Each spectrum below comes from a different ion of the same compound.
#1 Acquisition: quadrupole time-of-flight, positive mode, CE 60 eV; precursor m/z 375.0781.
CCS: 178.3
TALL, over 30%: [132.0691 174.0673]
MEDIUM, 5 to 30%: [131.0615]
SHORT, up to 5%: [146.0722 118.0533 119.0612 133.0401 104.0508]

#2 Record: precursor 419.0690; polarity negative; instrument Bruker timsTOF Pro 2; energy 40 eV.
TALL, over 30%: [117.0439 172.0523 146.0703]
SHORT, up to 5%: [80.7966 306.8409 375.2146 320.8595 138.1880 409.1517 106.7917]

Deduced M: 374.0708 from 375.0781 as [M+H]+; 374.0708 from 419.0690 as [M+HCOO]-.
Q: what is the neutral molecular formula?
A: C18H16Cl2N4O
Q: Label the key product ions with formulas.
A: from the [M+HCOO]- precursor, 172.0523 C9H6N3O-; 117.0439 C7H5N2-
Q: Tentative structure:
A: O=C(NCc1ccn2ccnc2c1)N1CCc2cc(Cl)cc(Cl)c2C1
Q: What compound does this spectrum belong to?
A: 6,8-dichloro-N-({imidazo[1,2-a]pyridin-7-yl}methyl)-1,2,3,4-tetrahydroisoquinoline-2-carboxamide
